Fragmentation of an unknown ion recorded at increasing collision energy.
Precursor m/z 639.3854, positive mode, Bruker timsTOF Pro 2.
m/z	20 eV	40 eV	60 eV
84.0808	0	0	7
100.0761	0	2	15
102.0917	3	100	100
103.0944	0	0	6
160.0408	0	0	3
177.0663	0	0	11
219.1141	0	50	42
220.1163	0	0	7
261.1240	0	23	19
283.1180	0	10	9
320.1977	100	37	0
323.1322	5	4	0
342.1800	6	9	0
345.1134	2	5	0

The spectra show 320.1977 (C17H26N3O3+) as the strongest signal at low energy, with 102.0917 (C5H12NO+) taking its place at high energy.
Q: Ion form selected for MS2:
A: [2M+H]+
Q: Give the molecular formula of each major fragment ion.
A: 320.1977 C17H26N3O3+; 261.1240 C14H17N2O3+; 219.1141 C12H15N2O2+; 177.0663 C9H9N2O2+; 102.0917 C5H12NO+; 100.0761 C5H10NO+
Q: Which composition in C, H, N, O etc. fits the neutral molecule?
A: C17H25N3O3
Q: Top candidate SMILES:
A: CC(C)NC(=O)c1cccc(CNC(=O)N2CCOC(C)C2)c1
